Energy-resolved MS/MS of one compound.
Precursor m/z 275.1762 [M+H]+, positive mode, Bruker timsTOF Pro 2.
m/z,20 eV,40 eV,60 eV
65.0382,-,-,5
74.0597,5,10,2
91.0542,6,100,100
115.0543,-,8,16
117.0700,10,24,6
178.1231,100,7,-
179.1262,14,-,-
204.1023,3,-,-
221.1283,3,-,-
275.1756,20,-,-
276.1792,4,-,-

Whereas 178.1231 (C11H16NO+) is the most intense fragment under gentle conditions, 91.0542 (C7H7+) prevails under harsh ones.
{"formula": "C16H22N2O2", "smiles": "c1ccccc1CC1CN(C(=O)NC(C)C=C)CCO1"}
